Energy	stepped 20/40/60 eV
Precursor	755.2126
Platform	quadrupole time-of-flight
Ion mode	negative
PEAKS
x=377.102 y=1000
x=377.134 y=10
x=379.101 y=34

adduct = [2M-H]-
formula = C17H19ClN4O4
fragments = 377.102 C17H18ClN4O4-
